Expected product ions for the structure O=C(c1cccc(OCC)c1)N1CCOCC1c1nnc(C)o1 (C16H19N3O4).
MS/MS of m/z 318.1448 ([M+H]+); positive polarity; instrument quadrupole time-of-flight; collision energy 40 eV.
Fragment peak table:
149.0602 100 C9H9O2+
121.0651 42 C8H9O+
121.0289 12 C7H5O2+
77.0391 8 C6H5+
91.0547 7 C7H7+
93.0341 4 C6H5O+
